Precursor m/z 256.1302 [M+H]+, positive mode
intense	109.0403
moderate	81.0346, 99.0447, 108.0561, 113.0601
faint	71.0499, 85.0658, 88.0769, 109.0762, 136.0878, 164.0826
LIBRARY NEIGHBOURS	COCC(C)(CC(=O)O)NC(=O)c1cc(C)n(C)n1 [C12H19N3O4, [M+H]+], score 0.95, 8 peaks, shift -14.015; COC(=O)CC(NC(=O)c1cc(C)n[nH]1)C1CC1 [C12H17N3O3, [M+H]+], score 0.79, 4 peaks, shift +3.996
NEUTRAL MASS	255.1219
FORMULA	C11H17N3O4
FRAGMENTS	136.0878 C7H10N3+, 113.0601 C6H9O2+, 109.0403 C5H5N2O+, 108.0561 C5H6N3+, 99.0447 C5H7O2+, 85.0658 C5H9O+, 81.0346 C5H5O+
SMILES	COCC(C)(CC(=O)O)NC(=O)c1cc(C)[nH]n1
INSTRUMENT	Bruker timsTOF Pro 2
COLLISION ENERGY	40 eV
